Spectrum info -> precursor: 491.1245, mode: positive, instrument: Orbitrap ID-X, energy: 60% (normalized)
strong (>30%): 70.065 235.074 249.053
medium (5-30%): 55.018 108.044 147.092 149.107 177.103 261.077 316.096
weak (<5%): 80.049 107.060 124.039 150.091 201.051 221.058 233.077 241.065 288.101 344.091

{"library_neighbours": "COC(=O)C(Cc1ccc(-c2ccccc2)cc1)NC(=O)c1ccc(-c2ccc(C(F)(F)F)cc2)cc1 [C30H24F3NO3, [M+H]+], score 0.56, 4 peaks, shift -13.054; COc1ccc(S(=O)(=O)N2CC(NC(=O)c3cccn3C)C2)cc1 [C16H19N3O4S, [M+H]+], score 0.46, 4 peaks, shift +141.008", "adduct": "[M+H]+", "candidate_formulas": "C24H21F3N2O4S (-0.4 ppm), C22H32ClO4PS2 (+0.8 ppm), C21H25ClF6O2S (+0.9 ppm), C13H25Cl2FN10O3S (-4.2 ppm); 243 CHNOPSFCl formulas within 5 ppm", "formula": "C24H21F3N2O4S", "fragments": "249.053 C14H8F3O+, 235.074 C14H10F3+, 201.051 C13H7F2+, 108.044 C6H6NO+, 80.049 C5H6N+, 70.065 C4H8N+", "groups": "ketone, sulfonamide, benzene ring, pyridine, pyrrolidine, trifluoromethyl", "name": "TBOPP", "smiles": "O=C(Cn1cc(S(=O)(=O)N2CCCC2)ccc1=O)c1ccc(-c2cccc(C(F)(F)F)c2)cc1"}
